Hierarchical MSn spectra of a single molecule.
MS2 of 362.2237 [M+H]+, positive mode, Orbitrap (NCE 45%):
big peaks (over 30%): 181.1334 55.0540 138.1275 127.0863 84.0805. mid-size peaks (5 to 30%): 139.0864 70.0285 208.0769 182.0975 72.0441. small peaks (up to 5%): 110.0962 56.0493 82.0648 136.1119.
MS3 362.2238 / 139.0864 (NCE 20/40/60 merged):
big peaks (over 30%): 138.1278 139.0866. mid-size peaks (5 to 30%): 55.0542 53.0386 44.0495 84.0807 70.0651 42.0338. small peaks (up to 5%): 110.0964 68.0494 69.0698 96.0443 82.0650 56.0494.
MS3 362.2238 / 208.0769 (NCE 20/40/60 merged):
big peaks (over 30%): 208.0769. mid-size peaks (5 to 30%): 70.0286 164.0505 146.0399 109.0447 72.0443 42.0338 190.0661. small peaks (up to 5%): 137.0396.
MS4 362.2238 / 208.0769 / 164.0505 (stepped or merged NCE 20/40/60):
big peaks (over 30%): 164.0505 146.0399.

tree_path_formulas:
C20H29FN3O2+, minus C13H18FNO gives C7H11N2O+
C20H29FN3O2+, minus C9H18N2 gives C11H11FNO2+, minus C2H4O gives C9H7FNO+
- Neutral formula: C20H28FN3O2
- Structure, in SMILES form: O=C(NC1CCN(CC2CC2)CC1)N1CCOC(c2cccc(F)c2)C1
